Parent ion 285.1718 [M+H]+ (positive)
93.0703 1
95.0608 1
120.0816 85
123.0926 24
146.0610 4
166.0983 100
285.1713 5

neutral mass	284.1637
formula	C16H20N4O
precursor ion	C16H21N4O+
fragments	166.0983 C8H12N3O+, 146.0610 C9H8NO+, 123.0926 C7H11N2+, 120.0816 C8H10N+
smiles	Cc1cc(CC(C)NC(=O)N2Cc3ccccc3C2)n[nH]1
instrument	Bruker timsTOF Pro 2
collision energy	20 eV
ccs	171.6
